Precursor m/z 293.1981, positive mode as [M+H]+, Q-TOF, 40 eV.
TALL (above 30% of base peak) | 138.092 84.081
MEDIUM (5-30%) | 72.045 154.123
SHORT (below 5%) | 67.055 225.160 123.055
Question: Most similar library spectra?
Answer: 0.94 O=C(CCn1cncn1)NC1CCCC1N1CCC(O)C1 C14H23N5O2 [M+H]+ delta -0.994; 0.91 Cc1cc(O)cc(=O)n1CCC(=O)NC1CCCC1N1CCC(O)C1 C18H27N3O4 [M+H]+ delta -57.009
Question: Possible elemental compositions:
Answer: C12H25FN4O3 (-0.8 ppm), C15H24N4O2 (+3.1 ppm), C15H32OS2 (+4.7 ppm), C8H21FN10O (+8.4 ppm), C10H22F2N8 (-9.3 ppm); 11 CHNOPSFCl formulas within 10 ppm
Question: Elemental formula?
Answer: C15H24N4O2
Question: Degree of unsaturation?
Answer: 6
Question: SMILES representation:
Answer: O=C(CCn1cccn1)NC1CCCC1N1CCC(O)C1
Question: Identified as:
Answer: N-[(1R,2S)-2-(3-hydroxypyrrolidin-1-yl)cyclopentyl]-3-(1H-pyrazol-1-yl)propanamide
